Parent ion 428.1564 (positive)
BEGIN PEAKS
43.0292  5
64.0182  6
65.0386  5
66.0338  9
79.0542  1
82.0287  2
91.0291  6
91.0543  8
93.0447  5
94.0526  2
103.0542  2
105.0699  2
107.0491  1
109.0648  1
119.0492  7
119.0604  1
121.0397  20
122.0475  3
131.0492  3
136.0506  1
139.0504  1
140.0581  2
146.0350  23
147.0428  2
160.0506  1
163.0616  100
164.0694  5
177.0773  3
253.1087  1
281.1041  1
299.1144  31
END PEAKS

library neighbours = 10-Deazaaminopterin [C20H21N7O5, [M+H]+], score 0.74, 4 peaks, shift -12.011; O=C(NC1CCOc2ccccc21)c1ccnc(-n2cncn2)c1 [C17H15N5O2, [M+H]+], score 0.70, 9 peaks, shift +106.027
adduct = [M+H]+
formula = C20H21N5O6
fragments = 163.0616 C7H7N4O+, 146.0350 C7H4N3O+, 119.0492 C8H7O+, 91.0543 C7H7+, 66.0338 C4H4N+
smiles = Nc1nc(=O)c2c(CCc3ccc(C(=O)NC(CCC(=O)O)C(=O)O)cc3)c[nH]c2[nH]1
instrument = Orbitrap ID-X, MSn scans merged into one pseudo-MS2
collision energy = NCE 20/30/40/60 merged
